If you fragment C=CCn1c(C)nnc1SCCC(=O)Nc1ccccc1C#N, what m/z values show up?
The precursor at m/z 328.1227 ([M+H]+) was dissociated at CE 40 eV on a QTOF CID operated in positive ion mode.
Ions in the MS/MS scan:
mz,intensity,formula
115.020,5,
116.028,3,C3H6N3S+
155.061,5,C10H7N2+
156.060,100,C6H10N3S+
173.072,12,C10H9N2O+
Ion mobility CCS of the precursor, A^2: 168.9
